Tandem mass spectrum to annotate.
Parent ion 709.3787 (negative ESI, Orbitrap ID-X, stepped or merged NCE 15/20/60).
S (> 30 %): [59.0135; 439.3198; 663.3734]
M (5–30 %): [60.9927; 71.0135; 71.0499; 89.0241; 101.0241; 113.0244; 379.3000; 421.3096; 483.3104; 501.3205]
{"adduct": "[M+HCOO]-", "fragments": "663.3734 C36H55O11-; 501.3205 C30H45O6-; 483.3104 C30H43O5-; 439.3198 C29H43O3-; 421.3096 C29H41O2-; 71.0499 C4H7O-; 71.0135 C3H3O2-; 59.0135 C2H3O2-", "neutral_losses": "CH2O2 (formic acid from the adduct) to 663.3734", "diagnostic_ions": "113.0244 = hexuronic-acid or hexose ring fragment; 59.0135 = acetate or sugar cross-ring ion", "formula": "C36H56O11", "class": "Lipids and lipid-like molecules > Prenol lipids > Terpene glycosides", "np_class": "Terpenoids > Triterpenoids > Ursane and Taraxastane triterpenoids", "groups": "carboxylic acid, ester, alcohol, glycoside", "smiles": "CC1CCC2(C(=O)OC3OC(CO)C(O)C(O)C3O)CCC3(C)C(=CCC4C5(C)CCC(O)C(C)(C(=O)O)C5CCC43C)C2C1(C)O", "name": "Ilexsaponin A1", "main_genus": "Ilex"}
